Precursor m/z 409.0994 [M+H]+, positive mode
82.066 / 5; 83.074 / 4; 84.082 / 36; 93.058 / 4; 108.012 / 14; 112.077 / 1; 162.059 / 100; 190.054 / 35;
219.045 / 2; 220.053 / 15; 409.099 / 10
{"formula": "C19H21ClN2O4S", "name": "N-[4-(2-chlorophenoxy)phenyl]-1-methanesulfonylpiperidine-4-carboxamide", "smiles": "C1CC(C(=O)Nc2ccc(Oc3ccccc3Cl)cc2)CCN1S(C)(=O)=O", "instrument": "Bruker timsTOF Pro 2", "collision_energy": "20/40/60 eV combined", "ccs": "197.2"}
